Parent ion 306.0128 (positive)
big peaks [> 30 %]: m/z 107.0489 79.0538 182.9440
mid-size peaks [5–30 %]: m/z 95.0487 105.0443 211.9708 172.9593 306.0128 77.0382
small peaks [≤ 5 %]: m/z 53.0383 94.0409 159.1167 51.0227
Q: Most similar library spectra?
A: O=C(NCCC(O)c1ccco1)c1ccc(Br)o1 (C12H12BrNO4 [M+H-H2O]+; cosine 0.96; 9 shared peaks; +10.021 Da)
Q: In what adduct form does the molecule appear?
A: [M+H-H2O]+
Q: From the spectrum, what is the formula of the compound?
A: C14H14BrNO3
Q: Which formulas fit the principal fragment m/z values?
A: 211.9708 C8H7BrNO+, 182.9440 C7H4BrO+, 107.0489 C7H7O+, 95.0487 C6H7O+, 79.0538 C6H7+, 77.0382 C6H5+
Q: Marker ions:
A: 77.0382 = phenyl
Q: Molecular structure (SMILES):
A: O=C(NCCC(O)c1ccoc1)c1cccc(Br)c1
Q: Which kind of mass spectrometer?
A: Orbitrap ID-X
Q: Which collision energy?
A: stepped or merged NCE 20/30/60
